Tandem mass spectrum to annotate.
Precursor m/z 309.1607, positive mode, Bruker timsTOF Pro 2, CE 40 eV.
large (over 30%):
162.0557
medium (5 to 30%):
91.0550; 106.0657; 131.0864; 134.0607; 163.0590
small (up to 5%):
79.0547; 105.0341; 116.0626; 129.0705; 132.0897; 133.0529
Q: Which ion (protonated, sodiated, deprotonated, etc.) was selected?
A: [M+H]+
Q: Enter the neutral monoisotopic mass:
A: 308.1525
Q: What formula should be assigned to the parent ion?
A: C19H21N2O2+
Q: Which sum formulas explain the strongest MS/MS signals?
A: 162.0557 C9H8NO2+, 134.0607 C8H8NO+, 131.0864 C10H11+, 106.0657 C7H8N+, 91.0550 C7H7+
Q: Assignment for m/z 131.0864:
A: C10H11+
Q: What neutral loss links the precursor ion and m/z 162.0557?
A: C10H13N
Q: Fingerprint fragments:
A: 105.0341 = benzoyl; 91.0550 = benzyl/tropylium
Q: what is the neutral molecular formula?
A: C19H20N2O2
Q: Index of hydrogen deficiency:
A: 11
Q: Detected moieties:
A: amide, aniline nitrogen, benzene ring, pyrrolidine
Q: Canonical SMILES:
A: O=C(c1cccc2c1OCCN2)N1CCC(c2ccccc2)C1
Q: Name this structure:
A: 8-(3-phenylpyrrolidine-1-carbonyl)-3,4-dihydro-2H-1,4-benzoxazine
